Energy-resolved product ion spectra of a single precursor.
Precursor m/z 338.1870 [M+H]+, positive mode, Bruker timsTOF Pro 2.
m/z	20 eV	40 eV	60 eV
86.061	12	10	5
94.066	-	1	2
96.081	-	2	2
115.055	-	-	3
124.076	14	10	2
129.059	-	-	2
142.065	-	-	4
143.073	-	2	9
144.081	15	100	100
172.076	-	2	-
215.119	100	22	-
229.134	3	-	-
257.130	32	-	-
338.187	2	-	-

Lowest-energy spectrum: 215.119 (C13H15N2O+) on top. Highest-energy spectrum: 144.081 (C10H10N+) on top.
FRAGMENTS	257.130 C15H17N2O2+; 215.119 C13H15N2O+; 144.081 C10H10N+; 124.076 C7H10NO+; 86.061 C4H8NO+
FORMULA	C20H23N3O2
SMILES	Cc1cccc2c(CC(=O)N3CCOCC3c3cccn3C)c[nH]c12
